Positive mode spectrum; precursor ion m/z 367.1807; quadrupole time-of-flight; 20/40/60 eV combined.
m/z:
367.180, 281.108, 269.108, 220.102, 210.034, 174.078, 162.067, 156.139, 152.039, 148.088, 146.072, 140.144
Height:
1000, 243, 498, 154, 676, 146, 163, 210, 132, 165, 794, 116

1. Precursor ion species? [M+H]+
2. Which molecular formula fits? C17H26N4O3S
3. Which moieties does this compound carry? sulfonamide; pyridine; pyrazole
4. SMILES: CCCN(CC1CCCCO1)S(=O)(=O)c1cnc2c(c1)c(C)nn2C
